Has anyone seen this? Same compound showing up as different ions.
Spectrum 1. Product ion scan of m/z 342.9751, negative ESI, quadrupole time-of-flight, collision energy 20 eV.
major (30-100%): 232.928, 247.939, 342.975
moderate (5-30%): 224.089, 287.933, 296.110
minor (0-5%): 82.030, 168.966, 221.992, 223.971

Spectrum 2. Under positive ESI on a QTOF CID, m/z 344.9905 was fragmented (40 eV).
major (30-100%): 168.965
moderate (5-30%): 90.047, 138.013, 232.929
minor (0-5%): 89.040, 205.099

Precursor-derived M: 343.9824 from 342.9751 as [M-H]-; 343.9832 from 344.9905 as [M+H]+.
Question: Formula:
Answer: C12H13BrN2O3S
Question: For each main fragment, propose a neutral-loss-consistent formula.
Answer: from the [M+H]+ precursor, 232.929 C7H6BrO2S+, 168.965 C7H6Br+, 138.013 C7H6OS+, 90.047 C7H6+, 89.040 C7H5+
Question: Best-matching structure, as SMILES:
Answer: C#CCNC(=O)CNS(=O)(=O)c1ccc(Br)cc1C
